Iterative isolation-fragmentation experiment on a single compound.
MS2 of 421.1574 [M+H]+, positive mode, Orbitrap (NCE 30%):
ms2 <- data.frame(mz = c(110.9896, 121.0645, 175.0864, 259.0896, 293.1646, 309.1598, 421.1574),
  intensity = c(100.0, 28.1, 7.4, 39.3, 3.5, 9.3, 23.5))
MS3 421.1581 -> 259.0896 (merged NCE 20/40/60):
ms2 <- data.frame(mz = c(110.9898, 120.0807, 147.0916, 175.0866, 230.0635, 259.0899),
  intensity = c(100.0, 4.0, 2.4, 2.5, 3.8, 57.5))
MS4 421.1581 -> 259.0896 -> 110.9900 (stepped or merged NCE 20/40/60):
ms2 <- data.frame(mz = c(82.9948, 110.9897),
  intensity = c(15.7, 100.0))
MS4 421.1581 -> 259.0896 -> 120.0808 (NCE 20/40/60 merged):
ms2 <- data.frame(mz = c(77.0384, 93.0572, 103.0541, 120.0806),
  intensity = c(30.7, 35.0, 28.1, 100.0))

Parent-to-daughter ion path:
C24H25N2O3S+ -(C10H10O2)-> C14H15N2OS+ -(C9H12N2)-> C5H3OS+
C24H25N2O3S+ -(C10H10O2)-> C14H15N2OS+ -(C6H5NOS)-> C8H10N+
Neutral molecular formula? C24H24N2O3S
2D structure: COc1ccc(CCC(=O)Nc2ccc3c(c2)CN(C(=O)c2cccs2)CC3)cc1
